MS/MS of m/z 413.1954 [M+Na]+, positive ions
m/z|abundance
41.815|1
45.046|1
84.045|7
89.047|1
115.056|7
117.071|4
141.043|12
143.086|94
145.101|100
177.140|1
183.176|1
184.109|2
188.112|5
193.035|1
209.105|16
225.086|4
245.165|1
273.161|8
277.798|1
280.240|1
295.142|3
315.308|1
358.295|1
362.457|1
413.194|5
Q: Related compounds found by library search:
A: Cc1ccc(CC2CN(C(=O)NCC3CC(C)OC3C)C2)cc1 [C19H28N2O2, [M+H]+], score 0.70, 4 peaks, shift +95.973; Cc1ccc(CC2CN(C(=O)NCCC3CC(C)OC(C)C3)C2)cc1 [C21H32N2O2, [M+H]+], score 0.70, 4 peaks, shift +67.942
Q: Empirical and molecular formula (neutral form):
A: C23H26N4O2
Q: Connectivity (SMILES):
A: Cc1ccc(CC2CN(C(=O)NCC(C)c3nc(-c4ccccc4)no3)C2)cc1
Q: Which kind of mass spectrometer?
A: Bruker timsTOF Pro 2
Q: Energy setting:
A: 40 eV
Q: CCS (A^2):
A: 201.4
